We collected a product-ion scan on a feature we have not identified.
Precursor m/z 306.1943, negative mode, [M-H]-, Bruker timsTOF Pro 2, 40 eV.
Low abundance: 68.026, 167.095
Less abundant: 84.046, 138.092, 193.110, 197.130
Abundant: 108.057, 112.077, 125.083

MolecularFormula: C15H25N5O2. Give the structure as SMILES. CCC(NC(=O)CC(C)NC(=O)C1CCCC1)c1nnc[nH]1. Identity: 3-(cyclopentylformamido)-N-[1-(4H-1,2,4-triazol-3-yl)propyl]butanamide.
